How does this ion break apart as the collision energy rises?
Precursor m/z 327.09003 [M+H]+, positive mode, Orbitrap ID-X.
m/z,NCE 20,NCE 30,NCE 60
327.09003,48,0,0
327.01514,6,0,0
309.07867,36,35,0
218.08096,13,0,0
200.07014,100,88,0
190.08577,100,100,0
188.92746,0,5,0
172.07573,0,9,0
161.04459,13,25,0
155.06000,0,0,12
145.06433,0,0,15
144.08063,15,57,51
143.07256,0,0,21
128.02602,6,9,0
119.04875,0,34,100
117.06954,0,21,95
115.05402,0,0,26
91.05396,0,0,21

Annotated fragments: 309.07867 C18H14ClN2O+; 200.07014 C12H10NO2+; 155.06000 C10H7N2+; 144.08063 C10H10N+; 143.07256 C10H9N+; 119.04875 C8H7O+; 91.05396 C7H7+. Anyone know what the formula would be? C18H15ClN2O2. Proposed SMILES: Cc1ccc(-c2cc(CC(=O)Nc3ccc(Cl)cc3)no2)cc1.
